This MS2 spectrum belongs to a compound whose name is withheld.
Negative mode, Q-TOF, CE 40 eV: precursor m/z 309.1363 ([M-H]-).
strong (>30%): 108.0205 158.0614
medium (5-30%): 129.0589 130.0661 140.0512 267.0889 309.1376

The [M-H]- assignment implies a neutral mass of 309.1363 + 1.0073 = 310.1436 Da.
10 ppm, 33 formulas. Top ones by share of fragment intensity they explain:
C10H18N10S -0.3 ppm, 100%
C17H18N4O2 +1.9 ppm, 100%
C12H19ClN8 +4.7 ppm, 100%
C15H17F3N4 +9.8 ppm, 100%
Both C17H18N4O2 and C10H18N10S account for the product ions equally. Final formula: C17H18N4O2 (+1.9 ppm, RDBE 11).
Reading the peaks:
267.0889 C14H11N4O2-, loss of propene (C3H6)
158.0614 C10H8NO-, loss of C7H9N3O
140.0512 C10H6N-, loss of C7H11N3O2
130.0661 C9H8N-, loss of C8H9N3O2
129.0589 C9H7N-, loss of C8H10N3O2
108.0205 C4H2N3O-, loss of C13H15NO
Fragment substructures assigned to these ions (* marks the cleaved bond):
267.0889 *n1nccc1NC(=O)c1ccc(-c2ccco2)nc1C
158.0614 *c1ccc(-c2ccco2)nc1C
108.0205 *C(=O)Nc1ccnn1*
The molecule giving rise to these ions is Cc1nc(-c2ccco2)ccc1C(=O)Nc1ccnn1C(C)C (C17H18N4O2).
